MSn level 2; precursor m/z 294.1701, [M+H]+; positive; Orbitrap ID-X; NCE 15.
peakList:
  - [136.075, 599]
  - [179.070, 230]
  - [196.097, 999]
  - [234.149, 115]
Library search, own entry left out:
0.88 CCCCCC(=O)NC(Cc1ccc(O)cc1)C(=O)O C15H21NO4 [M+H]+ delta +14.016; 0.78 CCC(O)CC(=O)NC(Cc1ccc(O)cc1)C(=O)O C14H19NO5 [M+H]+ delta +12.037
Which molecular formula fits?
C16H23NO4
Any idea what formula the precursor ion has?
C16H24NO4+
Which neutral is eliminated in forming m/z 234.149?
C2H4O2
Key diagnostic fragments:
136.075 = tyrosine immonium
So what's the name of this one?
Defensamide
Give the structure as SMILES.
CCCCCC(=O)NC(Cc1ccc(O)cc1)C(=O)OC
